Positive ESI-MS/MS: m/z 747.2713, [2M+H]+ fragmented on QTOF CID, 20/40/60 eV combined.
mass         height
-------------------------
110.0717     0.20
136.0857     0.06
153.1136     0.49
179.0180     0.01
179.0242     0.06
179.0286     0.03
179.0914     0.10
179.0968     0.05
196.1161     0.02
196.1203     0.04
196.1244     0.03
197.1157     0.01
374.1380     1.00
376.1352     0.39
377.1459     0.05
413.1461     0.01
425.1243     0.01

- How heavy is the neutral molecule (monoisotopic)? 373.1306
- So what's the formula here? C18H20ClN5O2
- Peak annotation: 374.1380 C18H21ClN5O2+, 179.0914 C8H11N4O+, 153.1136 C7H13N4+, 136.0857 C7H10N3+, 110.0717 C5H8N3+
- Rings/DBs: 11
- Tentative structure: CC(NC(=O)NC(C)c1nnc2n1CCC2)c1cc2cc(Cl)ccc2o1
